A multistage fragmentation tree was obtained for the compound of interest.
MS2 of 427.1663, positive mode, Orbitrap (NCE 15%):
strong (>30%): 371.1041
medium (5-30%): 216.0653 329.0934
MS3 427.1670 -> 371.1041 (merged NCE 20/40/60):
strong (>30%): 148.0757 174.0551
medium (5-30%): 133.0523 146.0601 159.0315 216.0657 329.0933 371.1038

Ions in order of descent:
C23H24FN2O5+ -(C4H8)-> C19H16FN2O5+
ADDUCT: [M+H]+
FORMULA: C23H23FN2O5
NAME: CBP/p300-IN-1
SMILES: COc1ccc2c(c1)c(C(=O)Nc1cc(C(=O)OC(C)(C)C)ccc1F)cn2C(C)=O
